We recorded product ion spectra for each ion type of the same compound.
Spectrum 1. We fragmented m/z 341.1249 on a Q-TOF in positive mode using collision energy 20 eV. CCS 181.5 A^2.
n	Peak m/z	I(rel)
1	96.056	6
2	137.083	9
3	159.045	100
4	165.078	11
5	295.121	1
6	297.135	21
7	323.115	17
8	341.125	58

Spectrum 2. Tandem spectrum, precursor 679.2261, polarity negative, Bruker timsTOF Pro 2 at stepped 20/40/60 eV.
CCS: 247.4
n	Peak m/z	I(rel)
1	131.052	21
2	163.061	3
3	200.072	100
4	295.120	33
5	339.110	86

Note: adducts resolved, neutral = 340.1176 from 341.1249 as [M+H]+; 340.1167 from 679.2261 as [2M-H]-.
- Elemental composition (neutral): C17H16N4O4
- Main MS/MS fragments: from the [M+H]+ precursor, 323.115 C17H15N4O3+; 297.135 C16H17N4O2+; 165.078 C7H9N4O+; 159.045 C10H7O2+; 137.083 C6H9N4+
- SMILES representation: Cc1c(C(=O)N2Cc3nnc(C)n3CC2C(=O)O)oc2ccccc12
